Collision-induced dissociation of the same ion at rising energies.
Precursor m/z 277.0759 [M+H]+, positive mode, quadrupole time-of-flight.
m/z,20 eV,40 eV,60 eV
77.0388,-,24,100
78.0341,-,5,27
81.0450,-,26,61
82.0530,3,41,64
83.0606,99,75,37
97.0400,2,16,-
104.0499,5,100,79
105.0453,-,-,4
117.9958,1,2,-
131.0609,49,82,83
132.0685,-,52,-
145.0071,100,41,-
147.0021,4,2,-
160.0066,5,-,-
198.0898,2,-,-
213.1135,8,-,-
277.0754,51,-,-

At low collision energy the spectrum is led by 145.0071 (C4H5N2O2S+); at high energy, 77.0388 (C6H5+) takes over.
FORMULA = C12H12N4O2S
SMILES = Cc1cccc(NS(=O)(=O)c2cnn(C)c2)c1C#N
